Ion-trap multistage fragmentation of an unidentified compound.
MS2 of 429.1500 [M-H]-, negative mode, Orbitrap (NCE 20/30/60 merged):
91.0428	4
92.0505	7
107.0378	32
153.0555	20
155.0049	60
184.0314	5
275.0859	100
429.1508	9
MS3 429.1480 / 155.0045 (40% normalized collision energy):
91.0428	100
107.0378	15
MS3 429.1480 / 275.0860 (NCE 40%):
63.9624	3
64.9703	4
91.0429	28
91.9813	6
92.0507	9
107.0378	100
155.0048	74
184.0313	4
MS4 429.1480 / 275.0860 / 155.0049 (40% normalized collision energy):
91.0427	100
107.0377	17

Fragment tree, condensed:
C22H25N2O5S-, minus C16H20NO3 gives C6H5NO2S-
C22H25N2O5S-, minus C8H10O3 gives C14H15N2O2S-, minus C8H10N gives C6H5NO2S-
Empirical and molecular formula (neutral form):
C22H26N2O5S
Structure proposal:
c1ccc(CN(C)S(=O)(=O)c2ccc(NC(=O)C3CCCCC3C(=O)O)cc2)cc1
Compound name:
2-[(4-{[benzyl(methyl)amino]sulfonyl}anilino)carbonyl]cyclohexanecarboxylic acid
